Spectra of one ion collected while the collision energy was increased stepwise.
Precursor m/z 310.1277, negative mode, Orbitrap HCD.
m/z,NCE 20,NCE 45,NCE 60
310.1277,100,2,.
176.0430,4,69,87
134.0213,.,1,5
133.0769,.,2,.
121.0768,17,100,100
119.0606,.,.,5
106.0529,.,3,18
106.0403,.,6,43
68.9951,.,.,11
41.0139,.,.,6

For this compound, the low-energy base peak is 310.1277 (C14H15F3N5-) and the high-energy base peak is 121.0768 (C7H9N2-).
adduct: [M-H]-
formula: C14H16F3N5
smiles: c1c[nH]c(C2CCN(c3nc(C)cc(C(F)(F)F)n3)CC2)n1
